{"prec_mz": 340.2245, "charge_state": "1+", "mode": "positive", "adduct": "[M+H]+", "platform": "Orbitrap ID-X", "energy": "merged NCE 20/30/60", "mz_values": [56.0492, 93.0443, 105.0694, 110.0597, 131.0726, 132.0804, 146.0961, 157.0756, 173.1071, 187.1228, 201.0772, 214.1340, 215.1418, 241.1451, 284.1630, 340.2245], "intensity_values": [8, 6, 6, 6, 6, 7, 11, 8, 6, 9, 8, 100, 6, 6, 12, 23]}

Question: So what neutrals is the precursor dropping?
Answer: C4H8 (butene) to 284.1630
Question: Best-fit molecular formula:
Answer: C18H25N7
Question: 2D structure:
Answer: c1(CNc2cnn(-c3cc(C)ccc3C)c2C)nnnn1C(C)(C)C
